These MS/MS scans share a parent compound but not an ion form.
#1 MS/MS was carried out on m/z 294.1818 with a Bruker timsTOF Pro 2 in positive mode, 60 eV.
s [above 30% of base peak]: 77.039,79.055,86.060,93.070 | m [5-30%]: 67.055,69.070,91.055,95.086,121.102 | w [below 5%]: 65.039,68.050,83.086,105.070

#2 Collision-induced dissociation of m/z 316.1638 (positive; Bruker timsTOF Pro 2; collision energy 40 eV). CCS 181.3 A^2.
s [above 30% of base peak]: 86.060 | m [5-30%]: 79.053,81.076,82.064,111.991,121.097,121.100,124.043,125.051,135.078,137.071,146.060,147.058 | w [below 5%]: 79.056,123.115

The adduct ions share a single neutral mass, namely 293.1745 from 294.1818 as [M+H]+, 293.1746 from 316.1638 as [M+Na]+.
{"formula": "C15H23N3O3", "fragments": "from the [M+H]+ precursor, 93.070 C7H9+, 86.060 C4H8NO+, 79.055 C6H7+, 77.039 C6H5+, 67.055 C5H7+", "smiles": "O=C(CCC1CCCCC1)N1CCOCC1c1ncon1"}
